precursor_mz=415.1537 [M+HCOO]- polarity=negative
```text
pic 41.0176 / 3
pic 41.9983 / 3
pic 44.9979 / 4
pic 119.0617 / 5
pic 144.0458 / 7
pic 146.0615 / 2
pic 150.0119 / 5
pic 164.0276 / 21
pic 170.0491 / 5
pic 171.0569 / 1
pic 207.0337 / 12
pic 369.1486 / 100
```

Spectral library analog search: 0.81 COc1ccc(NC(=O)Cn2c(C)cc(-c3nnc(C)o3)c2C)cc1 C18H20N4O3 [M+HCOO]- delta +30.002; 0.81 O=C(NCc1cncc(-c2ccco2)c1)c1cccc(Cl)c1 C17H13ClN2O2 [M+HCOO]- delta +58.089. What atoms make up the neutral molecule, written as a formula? C20H23ClN4O. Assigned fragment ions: 369.1486 C20H22ClN4O-; 207.0337 C10H8ClN2O-; 164.0276 C9H7ClN-; 150.0119 C8H5ClN-; 119.0617 C7H7N2-. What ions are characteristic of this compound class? 41.9983 = cyanate. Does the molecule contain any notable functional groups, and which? amide, benzene ring, indole, pyrazole, aryl chloride. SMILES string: CC(C)n1cc2c(n1)C(NC(=O)Cc1c[nH]c3cccc(Cl)c13)CCC2. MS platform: Orbitrap ID-X. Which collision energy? stepped or merged NCE 15/20/60.
